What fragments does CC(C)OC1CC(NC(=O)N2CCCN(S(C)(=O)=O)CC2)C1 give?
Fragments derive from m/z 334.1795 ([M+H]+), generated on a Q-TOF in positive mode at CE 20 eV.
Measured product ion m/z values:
tall, > 30 %: 179.086, 334.180 [C14H28N3O4S+]
medium, 5–30 %: 181.082, 205.065 [C7H13N2O3S+]
short, ≤ 5 %: 114.056 [C5H8NO2+], 274.122 [C11H20N3O3S+], 292.132 [C11H22N3O4S+]
CCS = 170.5
